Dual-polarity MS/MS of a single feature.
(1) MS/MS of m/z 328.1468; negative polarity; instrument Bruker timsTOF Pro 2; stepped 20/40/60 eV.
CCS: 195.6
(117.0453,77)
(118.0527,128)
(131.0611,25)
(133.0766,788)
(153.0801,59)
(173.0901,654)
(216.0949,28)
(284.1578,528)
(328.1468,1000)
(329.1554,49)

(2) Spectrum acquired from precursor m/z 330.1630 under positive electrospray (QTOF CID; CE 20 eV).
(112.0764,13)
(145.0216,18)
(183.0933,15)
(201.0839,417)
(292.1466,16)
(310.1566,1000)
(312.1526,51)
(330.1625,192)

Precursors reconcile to 329.1541 from 328.1468 as [M-H]-; 329.1557 from 330.1630 as [M+H]+.
{"formula": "C15H21F2N3O3", "fragments": "from the [M+H]+ precursor, 312.1526 C15H20F2N3O2+, 310.1566 C15H21FN3O3+, 201.0839 C9H11F2N2O+", "smiles": "CC(C)Cn1cc(C(F)F)c(C(=O)N2CCCC(C(=O)O)C2)n1"}
